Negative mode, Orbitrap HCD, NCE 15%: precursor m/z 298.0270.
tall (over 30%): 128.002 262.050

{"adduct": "[M+Cl]-", "formula": "C11H10ClN5O", "neutral_losses": "ClH (hydrogen chloride) to 262.050", "rdbe": "9", "smiles": "Cc1ccc(NC(=O)Nc2cncc(Cl)n2)cn1"}
